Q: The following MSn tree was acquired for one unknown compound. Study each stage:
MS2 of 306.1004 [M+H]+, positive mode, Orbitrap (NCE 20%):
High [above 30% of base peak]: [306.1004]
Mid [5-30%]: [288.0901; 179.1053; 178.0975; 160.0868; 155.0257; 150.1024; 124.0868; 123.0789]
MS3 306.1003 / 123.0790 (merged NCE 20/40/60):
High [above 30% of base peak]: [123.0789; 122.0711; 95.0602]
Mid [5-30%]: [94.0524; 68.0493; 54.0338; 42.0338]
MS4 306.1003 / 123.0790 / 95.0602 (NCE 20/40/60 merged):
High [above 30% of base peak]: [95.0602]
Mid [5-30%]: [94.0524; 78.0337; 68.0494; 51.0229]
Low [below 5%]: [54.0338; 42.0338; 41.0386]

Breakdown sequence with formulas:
C15H17ClN3O2+, minus C9H8ClO2 gives C6H9N3+, minus CH2N gives C5H7N2+
{"formula": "C15H16ClN3O2", "name": "2-(3-chlorophenoxy)-N-[(6-methylpyrimidin-4-yl)methyl]propanamide", "smiles": "c1ccc(Cl)cc1OC(C)C(=O)NCc1cc(C)ncn1"}
